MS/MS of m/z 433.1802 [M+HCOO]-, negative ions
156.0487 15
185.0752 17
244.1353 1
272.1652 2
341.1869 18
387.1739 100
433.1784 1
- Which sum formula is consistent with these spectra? C21H28N2O3S
- SMILES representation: COc1ccc2c(c1)CCCC2CC(=O)N1CSCC1C(=O)NCC1CC1
- MS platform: Bruker timsTOF Pro 2
- Which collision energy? 20 eV
- CCS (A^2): 201.2
